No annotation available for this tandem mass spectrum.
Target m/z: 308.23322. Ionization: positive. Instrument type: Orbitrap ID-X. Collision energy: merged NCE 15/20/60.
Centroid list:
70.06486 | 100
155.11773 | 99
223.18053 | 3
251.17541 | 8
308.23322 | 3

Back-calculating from [M+H]+, 308.23322 - 1.0073 yields a neutral mass of 307.2259 Da.
Candidates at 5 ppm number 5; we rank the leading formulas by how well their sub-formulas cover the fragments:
C17H29N3O2 -0.1 ppm, 100%
C10H26FN9O +4.9 ppm, 96%
C10H29N9S -2.3 ppm, 48%
C12H30ClN7 +2.7 ppm, 48%
C14H30FN3O3 -3.8 ppm, 48%
Flag: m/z 251.17541 has no C10H26FN9O-derived formula; C17H29N3O2 gives C14H23N2O2+.
Scoring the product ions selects C17H29N3O2 (mass error -0.1 ppm, RDBE 5).
Observed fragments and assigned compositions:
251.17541 C14H23N2O2+, loss of C3H7N
155.11773 C8H15N2O+, loss of C9H15NO
70.06486 C4H8N+, loss of C13H22N2O2; pyrrolinium (proline/pyrrolidine immonium)
Match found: C17H29N3O2 / CC(NC(=O)N1CCCC1C(=O)NC1CC1)C1CCCCC1
